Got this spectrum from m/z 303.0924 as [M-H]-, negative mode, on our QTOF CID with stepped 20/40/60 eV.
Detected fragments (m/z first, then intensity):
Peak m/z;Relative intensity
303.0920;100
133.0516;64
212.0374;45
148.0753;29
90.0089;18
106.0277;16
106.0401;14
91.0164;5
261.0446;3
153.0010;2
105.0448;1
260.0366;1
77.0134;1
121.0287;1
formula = C14H16N4O2S
smiles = CC(C)n1cc(C#N)c(NS(=O)(=O)Cc2ccccc2)n1
